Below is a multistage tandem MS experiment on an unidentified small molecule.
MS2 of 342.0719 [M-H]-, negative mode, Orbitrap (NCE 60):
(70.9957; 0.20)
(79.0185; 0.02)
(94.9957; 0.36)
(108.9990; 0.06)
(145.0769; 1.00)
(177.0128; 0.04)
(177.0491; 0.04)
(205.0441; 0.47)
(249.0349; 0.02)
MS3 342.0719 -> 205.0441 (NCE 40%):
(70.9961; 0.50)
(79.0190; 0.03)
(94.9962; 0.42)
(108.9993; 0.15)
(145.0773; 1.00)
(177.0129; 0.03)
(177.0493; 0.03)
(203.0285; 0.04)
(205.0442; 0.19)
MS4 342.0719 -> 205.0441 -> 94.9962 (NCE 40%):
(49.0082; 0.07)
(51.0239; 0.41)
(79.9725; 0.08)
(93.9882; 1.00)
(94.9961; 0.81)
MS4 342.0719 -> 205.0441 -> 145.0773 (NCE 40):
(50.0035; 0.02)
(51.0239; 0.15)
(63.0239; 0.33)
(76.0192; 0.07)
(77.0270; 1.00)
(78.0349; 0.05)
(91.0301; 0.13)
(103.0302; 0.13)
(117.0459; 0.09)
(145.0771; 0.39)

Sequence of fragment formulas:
C17H13FN3O2S- -(C7H4FNO)-> C10H9N2OS- -(COS)-> C9H9N2-
{"formula": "C17H14FN3O2S", "smiles": "Cc1c(C(=O)Nc2ccc(F)cc2)sc2nc3n(c(=O)c12)CCC3"}
